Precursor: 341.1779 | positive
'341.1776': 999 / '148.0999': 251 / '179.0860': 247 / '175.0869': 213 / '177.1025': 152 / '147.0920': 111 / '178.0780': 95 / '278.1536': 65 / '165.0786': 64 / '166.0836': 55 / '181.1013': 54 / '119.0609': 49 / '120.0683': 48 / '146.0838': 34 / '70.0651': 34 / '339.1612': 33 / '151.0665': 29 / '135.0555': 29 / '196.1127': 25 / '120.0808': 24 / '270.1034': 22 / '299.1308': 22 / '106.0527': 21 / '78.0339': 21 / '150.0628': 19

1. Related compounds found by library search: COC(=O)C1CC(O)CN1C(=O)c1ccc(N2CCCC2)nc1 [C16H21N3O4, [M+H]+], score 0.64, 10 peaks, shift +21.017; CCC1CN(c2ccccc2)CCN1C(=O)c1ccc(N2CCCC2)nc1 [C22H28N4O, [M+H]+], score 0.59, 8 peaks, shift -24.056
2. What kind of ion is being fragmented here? [M+H]+
3. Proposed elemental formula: C19H21FN4O
4. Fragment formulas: 177.1025 C10H13N2O+; 175.0869 C10H11N2O+; 148.0999 C9H12N2+; 147.0920 C9H11N2+; 119.0609 C7H7N2+
5. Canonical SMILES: CN1CCN(C(=O)c2ccc(N3CCCC3)nc2)c2cc(F)ccc21
6. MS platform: Bruker timsTOF Pro 2
7. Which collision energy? stepped 20/40/60 eV
8. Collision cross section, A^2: 184.2
